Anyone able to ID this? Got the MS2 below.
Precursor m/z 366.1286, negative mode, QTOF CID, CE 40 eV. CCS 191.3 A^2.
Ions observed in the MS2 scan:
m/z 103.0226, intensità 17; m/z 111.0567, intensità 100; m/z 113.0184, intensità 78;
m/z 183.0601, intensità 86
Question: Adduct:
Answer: [M-H]-
Question: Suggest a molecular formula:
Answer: C20H21N3O2S
Question: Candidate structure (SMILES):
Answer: C(C)(C)C(=O)Nc1nc(CC(=O)Nc2c(C)ccc3ccccc23)cs1
Question: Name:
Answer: 2-methyl-N-(4-{[(2-methylnaphthalen-1-yl)carbamoyl]methyl}-1,3-thiazol-2-yl)propanamide
